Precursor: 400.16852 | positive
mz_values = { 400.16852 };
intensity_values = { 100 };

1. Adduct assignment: [M+H]+
2. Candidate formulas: C21H25N3O3S (-1.1 ppm), C22H18FN7 (+1.2 ppm), C11H26N7O7P (-4.7 ppm), C18H27Cl2N5O (+5.0 ppm); 55 CHNOPSFCl formulas within 5 ppm
3. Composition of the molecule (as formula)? C21H25N3O3S
4. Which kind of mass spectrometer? Orbitrap ID-X
5. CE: NCE 20
